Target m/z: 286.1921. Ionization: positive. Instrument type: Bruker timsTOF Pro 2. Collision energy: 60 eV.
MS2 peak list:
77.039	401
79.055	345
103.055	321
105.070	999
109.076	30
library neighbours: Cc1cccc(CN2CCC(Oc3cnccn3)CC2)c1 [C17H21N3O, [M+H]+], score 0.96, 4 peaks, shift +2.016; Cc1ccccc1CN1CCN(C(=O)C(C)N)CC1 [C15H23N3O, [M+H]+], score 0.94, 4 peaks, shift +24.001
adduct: [M+H]+
candidate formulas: C17H23N3O (+2.5 ppm), C7H24FN9S (-3.9 ppm), C16H28ClNO (-3.9 ppm), C12H23F4N3 (+7.1 ppm), C10H20FN9 (+7.9 ppm); 11 CHNOPSFCl formulas within 10 ppm
formula: C17H23N3O
fragments: 105.070 C8H9+, 103.055 C8H7+, 79.055 C6H7+, 77.039 C6H5+
diagnostic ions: 77.039 = phenyl
smiles: CNC(=O)CCc1c(C)nn(Cc2ccc(C)cc2)c1C
